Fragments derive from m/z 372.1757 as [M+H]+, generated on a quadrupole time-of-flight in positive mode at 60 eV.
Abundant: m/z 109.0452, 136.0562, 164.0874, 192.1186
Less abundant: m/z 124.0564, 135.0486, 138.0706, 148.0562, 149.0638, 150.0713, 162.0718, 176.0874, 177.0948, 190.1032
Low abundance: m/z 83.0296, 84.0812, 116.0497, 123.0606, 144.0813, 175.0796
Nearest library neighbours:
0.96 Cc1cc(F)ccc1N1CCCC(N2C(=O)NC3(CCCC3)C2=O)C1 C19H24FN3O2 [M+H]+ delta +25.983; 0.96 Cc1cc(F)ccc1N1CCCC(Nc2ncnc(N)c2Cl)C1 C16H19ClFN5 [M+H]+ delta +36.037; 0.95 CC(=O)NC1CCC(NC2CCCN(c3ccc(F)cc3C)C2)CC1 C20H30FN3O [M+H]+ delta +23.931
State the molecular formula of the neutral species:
C17H26FN3O3S
Peak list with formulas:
192.1186 C12H15FN+; 176.0874 C11H11FN+; 164.0874 C10H11FN+; 150.0713 C9H9FN+; 148.0562 C9H7FN+; 138.0706 C8H9FN+; 136.0562 C8H7FN+; 109.0452 C7H6F+
Annotation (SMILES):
CCS(=O)(=O)CCNC(=O)NC1CCCN(c2ccc(F)cc2C)C1
